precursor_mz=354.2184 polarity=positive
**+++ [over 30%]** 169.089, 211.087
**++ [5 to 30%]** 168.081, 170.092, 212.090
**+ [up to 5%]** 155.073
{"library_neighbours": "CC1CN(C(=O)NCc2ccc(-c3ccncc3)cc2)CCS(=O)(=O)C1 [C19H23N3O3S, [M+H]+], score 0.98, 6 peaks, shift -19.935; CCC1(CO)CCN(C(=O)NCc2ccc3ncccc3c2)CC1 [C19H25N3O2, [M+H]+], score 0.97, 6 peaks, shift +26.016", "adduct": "[M+H]+", "neutral_mass": "353.2103", "candidate_formulas": "C21H27N3O2 (+2.3 ppm), C19H32NO3P (-2.4 ppm), C11H28FN9OS (-2.9 ppm), C10H27N9O5 (-6.8 ppm); 31 CHNOPSFCl formulas within 10 ppm", "formula": "C21H27N3O2", "precursor_ion": "C21H28N3O2+", "fragments": "211.087 C13H11N2O+, 169.089 C12H11N+, 168.081 C12H10N+", "smiles": "C(NC(=O)N1CCC(OC)C(C)(C)C1)c1ccc(-c2ccncc2)cc1", "instrument": "Bruker timsTOF Pro 2", "collision_energy": "60 eV", "ccs": "203.4"}
